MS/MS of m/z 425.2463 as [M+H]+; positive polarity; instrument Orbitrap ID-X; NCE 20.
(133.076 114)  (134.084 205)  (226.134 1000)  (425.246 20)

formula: C26H28N6
precursor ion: C26H29N6+
fragments: 226.134 C14H16N3+, 134.084 C8H10N2+, 133.076 C8H9N2+
groups: tertiary amine; pyridine
smiles: c1ccc(CN(CCN(Cc2ccccn2)Cc2ccccn2)Cc2ccccn2)nc1
name: TPEN
